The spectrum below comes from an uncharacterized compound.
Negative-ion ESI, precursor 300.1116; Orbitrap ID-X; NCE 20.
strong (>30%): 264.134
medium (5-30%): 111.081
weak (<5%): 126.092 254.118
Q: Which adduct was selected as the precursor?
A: [M+Cl]-
Q: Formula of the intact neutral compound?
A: C13H19N3O3
Q: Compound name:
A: pyroxamide
Q: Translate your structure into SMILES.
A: C(CCCC(=O)Nc1cccnc1)CCC(=O)NO
